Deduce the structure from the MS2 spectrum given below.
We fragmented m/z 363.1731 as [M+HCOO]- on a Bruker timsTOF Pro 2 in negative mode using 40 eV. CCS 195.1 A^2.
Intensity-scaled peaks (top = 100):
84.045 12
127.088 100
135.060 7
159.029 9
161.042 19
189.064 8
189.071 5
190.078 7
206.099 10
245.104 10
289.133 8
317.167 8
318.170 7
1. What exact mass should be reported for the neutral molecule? 318.1744
2. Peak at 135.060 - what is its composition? C9H8F-
3. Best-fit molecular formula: C18H23FN2O2
4. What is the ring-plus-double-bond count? 8
5. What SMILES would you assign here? CC1CN(C(=O)C2(Cc3cccc(F)c3)CCC2)CC1C(N)=O
